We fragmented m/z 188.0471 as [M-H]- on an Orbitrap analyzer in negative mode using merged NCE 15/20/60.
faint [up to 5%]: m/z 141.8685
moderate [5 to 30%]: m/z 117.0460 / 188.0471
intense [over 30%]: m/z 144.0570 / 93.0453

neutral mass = 189.0538
candidate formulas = C4H10F3N3S (-2.0 ppm), C9H7N3O2 (+2.9 ppm), C6H8FN3O3 (-3.1 ppm)
formula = C9H7N3O2
fragments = 144.0570 C8H6N3-
neutral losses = CO2 (carbon dioxide) to 144.0570
smiles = O=C(O)c1cnn(-c2ccncc2)c1
